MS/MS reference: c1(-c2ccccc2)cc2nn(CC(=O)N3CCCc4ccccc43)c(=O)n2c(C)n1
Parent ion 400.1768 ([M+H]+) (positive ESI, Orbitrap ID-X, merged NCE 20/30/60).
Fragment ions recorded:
strong (>30%): 239.0926 [C13H11N4O+] 400.1757 [C23H22N5O2+]
medium (5-30%): 146.0962 [C10H12N+] 172.0756 [C11H10NO+] 186.1025 211.0740 212.0819 215.0814 267.0875 [C14H11N4O2+] 357.1704
weak (<5%): 175.0865 181.0645
